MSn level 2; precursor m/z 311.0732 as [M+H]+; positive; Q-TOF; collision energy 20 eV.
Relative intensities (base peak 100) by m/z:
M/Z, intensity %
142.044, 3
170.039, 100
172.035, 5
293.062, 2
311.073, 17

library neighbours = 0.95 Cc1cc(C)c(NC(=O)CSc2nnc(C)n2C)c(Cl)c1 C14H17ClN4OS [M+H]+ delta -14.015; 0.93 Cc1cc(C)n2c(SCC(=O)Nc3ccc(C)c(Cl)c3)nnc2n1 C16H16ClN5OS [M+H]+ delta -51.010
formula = C13H15ClN4OS
fragments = 170.039 C6H8N3OS+; 142.044 C5H8N3S+
smiles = Cc1ccc(NC(=O)CSc2nnc(C)n2C)c(Cl)c1
name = N-(2-chloro-4-methylphenyl)-2-[(4,5-dimethyl-4H-1,2,4-triazol-3-yl)sulfanyl]acetamide
